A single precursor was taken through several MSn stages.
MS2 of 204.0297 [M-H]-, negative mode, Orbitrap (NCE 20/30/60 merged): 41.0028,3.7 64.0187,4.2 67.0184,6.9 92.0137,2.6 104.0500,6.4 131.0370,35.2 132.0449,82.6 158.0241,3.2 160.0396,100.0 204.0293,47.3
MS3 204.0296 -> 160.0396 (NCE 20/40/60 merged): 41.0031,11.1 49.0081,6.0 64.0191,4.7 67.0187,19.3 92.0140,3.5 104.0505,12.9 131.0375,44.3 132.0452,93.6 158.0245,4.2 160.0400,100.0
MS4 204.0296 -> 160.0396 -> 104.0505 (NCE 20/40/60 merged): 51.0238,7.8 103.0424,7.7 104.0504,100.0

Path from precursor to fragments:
C10H6NO4- -(CO2)-> C9H6NO2- -(C2O2)-> C7H6N-
{"formula": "C10H7NO4", "smiles": "O=C(O)c1ccc(-c2ccco2)[nH]c1=O"}
